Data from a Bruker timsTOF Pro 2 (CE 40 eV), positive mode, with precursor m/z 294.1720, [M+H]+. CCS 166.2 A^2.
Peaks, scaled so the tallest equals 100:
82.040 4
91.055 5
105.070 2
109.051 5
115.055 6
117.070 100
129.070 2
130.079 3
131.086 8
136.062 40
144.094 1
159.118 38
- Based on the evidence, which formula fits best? C17H19N5
- Structure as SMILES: CC1(C)CCc2ccccc2C1Nc1nccn2cnnc12
